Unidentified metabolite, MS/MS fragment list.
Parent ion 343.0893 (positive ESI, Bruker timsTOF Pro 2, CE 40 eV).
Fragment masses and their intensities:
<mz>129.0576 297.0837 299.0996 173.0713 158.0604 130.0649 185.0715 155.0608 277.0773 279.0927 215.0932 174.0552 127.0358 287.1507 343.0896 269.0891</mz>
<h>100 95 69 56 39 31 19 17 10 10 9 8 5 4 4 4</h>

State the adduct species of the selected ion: [M+H]+. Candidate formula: C18H12F2N2O3. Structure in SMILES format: c1cc(C(=O)NC(C(=O)O)c2ccc(F)cc2F)cc2cccnc12.
